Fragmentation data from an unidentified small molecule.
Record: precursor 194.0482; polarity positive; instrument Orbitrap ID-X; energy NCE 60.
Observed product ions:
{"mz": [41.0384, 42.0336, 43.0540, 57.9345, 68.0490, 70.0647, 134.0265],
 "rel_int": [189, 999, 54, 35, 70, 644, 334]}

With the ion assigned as [M+H]+, the free molecule has mass 194.0482 - 1.0073 = 193.0409.
5 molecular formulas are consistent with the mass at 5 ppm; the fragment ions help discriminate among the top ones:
C6H11NO4S +0.2 ppm, 98%
C9H8ClN3 +1.3 ppm, 84%
C5H9FN3O2P -3.7 ppm, 84%
Assigning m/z 134.0265 as C4H8NO2S+ works for C6H11NO4S; the same peak has no subformula in C9H8ClN3.
Fragment-based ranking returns C6H11NO4S; error = +0.2 ppm, RDBE = 2.
Going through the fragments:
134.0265 C4H8NO2S+, loss of acetic acid (C2H4O2)
70.0647 C4H8N+, loss of C2H4O4S
68.0490 C4H6N+, loss of C2H6O4S
42.0336 C2H4N+, loss of C4H8O4S
41.0384 C3H5+, loss of C3H7NO4S
Which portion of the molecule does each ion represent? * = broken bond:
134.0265 *CN1CCCS1(=O)=O
What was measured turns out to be O=C(O)CCN1CCCS1(=O)=O, i.e. C6H11NO4S.
